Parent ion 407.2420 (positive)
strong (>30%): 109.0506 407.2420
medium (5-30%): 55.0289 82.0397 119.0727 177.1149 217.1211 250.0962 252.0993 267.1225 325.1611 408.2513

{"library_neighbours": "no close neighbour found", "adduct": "[M]+", "candidate_formulas": "C14H30F5N7O (-1.6 ppm), C19H35F2N3O2S (+1.8 ppm), C22H29N7O (-2.0 ppm), C19H38FN3OS2 (-3.6 ppm); 23 CHNOPSFCl formulas within 5 ppm", "formula": "C22H29N7O", "smiles": "Cc1cc(N2CCOCC2)ccc1Nc1nc(NC2CCCCC2)c2[nH]cnc2n1", "instrument": "Orbitrap ID-X, MSn scans merged into one pseudo-MS2", "collision_energy": "NCE 20/40/60 merged"}
